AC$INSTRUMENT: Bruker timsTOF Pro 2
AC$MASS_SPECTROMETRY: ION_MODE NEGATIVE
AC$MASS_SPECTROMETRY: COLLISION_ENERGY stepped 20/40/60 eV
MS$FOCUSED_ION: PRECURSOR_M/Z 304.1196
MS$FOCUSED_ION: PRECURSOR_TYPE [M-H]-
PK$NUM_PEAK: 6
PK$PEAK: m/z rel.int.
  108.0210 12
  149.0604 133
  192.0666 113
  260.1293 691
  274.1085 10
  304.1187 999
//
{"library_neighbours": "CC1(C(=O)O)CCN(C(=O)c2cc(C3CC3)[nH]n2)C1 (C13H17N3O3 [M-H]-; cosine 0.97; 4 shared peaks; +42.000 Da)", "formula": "C16H19NO5", "precursor_ion": "C16H18NO5-", "neutral_losses": "CO2 (carbon dioxide) to 260.1293", "smiles": "CC1(C(=O)O)CCN(C(=O)c2ccc3c(c2)OCCCO3)C1"}
